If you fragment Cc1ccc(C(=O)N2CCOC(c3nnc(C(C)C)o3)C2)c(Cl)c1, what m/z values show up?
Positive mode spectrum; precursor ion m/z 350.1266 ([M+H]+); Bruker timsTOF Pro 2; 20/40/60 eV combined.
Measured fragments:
350.1270 <0.15>  153.0105 <1.00>  125.0157 <0.27>  99.0000 <0.02>  89.0391 <0.07>
